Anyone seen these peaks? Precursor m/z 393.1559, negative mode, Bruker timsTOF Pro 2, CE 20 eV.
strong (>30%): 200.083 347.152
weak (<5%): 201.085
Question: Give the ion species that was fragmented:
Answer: [M+HCOO]-
Question: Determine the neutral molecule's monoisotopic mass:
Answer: 348.1586
Question: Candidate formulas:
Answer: C20H28OS2 (-1.3 ppm), C20H20N4O2 (-2.7 ppm), C14H25ClN4O4 (+3.6 ppm), C11H27Cl2FN6O (-8.7 ppm), C14H22F2N4O4 (-9.2 ppm); 62 CHNOPSFCl formulas within 10 ppm
Question: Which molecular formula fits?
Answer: C20H20N4O2
Question: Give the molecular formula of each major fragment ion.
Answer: 347.152 C20H19N4O2-, 200.083 C11H10N3O-
Question: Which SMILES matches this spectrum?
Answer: Cc1ncc(C(=O)NCCc2cccc(C(N)=O)c2)n1-c1ccccc1
